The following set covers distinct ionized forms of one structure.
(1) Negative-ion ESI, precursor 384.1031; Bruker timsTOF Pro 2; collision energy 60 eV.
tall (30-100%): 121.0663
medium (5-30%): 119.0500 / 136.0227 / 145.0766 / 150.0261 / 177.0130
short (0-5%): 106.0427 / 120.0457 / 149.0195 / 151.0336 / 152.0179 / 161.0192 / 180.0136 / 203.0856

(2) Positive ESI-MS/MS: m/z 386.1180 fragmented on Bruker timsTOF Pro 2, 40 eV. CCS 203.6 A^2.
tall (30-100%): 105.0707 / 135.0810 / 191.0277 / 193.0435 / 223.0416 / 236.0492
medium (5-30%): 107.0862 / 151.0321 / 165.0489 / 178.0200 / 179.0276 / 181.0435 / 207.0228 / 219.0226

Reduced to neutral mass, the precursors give 385.1104 from 384.1031 as [M-H]-; 385.1107 from 386.1180 as [M+H]+.
Based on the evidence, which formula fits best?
C19H19N3O4S
Major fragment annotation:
from the [M-H]- precursor, 177.0130 C8H5N2OS-, 150.0261 C7H6N2S-, 136.0227 C7H6NS-, 121.0663 C8H9O-, 119.0500 C8H7O-
Annotated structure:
Cc1ccc(OCC(=O)Nc2nc(-c3cc(C(N)=O)oc3C)cs2)cc1C
